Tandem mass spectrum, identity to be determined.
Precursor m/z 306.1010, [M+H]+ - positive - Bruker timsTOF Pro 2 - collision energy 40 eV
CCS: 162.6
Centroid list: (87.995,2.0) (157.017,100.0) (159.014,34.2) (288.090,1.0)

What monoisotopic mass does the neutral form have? 305.0931. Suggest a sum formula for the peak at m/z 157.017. C6H6ClN2O+. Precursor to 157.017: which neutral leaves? C9H11NO. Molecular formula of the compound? C15H16ClN3O2. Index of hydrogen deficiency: 9. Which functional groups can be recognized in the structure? amide; phenol; benzene ring; pyrazole; aryl chloride. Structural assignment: Cc1c(Cl)c(C(=O)N2CCCc3cccc(O)c32)nn1C.
